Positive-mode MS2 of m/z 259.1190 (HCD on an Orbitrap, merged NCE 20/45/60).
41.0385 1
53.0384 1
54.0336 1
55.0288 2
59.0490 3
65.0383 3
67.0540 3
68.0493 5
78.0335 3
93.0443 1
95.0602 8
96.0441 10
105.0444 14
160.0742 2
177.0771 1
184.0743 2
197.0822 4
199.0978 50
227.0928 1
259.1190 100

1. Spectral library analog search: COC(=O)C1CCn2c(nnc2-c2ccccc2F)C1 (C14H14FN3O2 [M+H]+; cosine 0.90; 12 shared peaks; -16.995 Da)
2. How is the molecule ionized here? [M+H]+
3. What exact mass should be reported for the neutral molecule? 258.1117
4. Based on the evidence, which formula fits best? C13H14N4O2
5. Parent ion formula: C13H15N4O2+
6. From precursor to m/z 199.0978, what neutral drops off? C2H4O2
7. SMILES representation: COC(=O)C1CCn2c(nnc2-c2cccnc2)C1
